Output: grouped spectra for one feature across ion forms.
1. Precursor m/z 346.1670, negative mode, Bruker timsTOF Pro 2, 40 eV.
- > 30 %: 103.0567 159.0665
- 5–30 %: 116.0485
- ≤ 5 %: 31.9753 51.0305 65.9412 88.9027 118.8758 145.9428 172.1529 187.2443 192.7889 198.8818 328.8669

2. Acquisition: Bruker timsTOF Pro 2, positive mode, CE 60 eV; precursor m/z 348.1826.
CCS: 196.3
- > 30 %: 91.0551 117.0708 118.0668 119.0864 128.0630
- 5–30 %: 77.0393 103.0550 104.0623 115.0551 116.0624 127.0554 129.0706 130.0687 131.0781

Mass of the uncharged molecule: 347.1743 from 346.1670 as [M-H]-, 347.1753 from 348.1826 as [M+H]+.
Formula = C20H21N5O
Fragments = from the [M-H]- precursor, 159.0665 C8H7N4-, 103.0567 C8H7-
Smiles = Cc1ccc(-c2nnn(CC(=O)NC3CC3c3ccccc3C)n2)cc1
Name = 2-[5-(4-methylphenyl)-2H-1,2,3,4-tetrazol-2-yl]-N-[2-(2-methylphenyl)cyclopropyl]acetamide
